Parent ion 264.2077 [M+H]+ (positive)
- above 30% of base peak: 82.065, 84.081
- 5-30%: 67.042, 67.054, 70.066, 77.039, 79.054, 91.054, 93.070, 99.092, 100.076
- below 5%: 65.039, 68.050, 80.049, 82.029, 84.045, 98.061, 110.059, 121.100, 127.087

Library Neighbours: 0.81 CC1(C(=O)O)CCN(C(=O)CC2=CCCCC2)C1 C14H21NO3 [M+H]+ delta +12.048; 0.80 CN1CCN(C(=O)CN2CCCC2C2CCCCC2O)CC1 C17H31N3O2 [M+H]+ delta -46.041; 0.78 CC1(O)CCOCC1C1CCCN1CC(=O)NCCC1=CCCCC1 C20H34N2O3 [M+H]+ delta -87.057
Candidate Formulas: C12H26FN3O2 (-1.8 ppm), C15H25N3O (+2.5 ppm), C13H30NO2P (-3.8 ppm); 5 CHNOPSFCl formulas within 10 ppm
Formula: C15H25N3O
Diagnostic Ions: 84.081 = tetrahydropyridinium (piperidine type)
Smiles: NC1CCCN(C(=O)NCC2CC3C=CC2CC3)C1
Name: 3-amino-N-({bicyclo[2.2.2]oct-5-en-2-yl}methyl)piperidine-1-carboxamide
Instrument: Bruker timsTOF Pro 2
Collision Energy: 60 eV
Ccs: 169.9
